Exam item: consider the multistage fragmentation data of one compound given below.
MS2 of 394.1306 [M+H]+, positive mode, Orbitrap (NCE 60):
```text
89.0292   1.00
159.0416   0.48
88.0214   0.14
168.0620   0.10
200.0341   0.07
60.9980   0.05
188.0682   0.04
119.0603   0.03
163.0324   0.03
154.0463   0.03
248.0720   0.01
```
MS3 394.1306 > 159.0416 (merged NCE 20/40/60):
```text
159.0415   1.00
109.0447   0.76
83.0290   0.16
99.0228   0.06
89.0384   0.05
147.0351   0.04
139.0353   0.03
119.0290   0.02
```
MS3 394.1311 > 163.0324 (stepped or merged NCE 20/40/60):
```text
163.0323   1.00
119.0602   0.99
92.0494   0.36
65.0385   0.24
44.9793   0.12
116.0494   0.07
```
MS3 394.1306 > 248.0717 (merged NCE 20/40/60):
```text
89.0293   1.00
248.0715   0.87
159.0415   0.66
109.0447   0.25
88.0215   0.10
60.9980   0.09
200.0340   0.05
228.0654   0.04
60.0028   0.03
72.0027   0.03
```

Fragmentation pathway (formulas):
C18H19F3N5S+ -(C10H13N5S)-> C8H6F3+
C18H19F3N5S+ -(C7H6N4)-> C11H13F3NS+
Q: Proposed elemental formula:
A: C18H18F3N5S
Q: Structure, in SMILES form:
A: FC(F)(F)c1ccccc1CNCCCSc1nnnn1-c1ccccc1
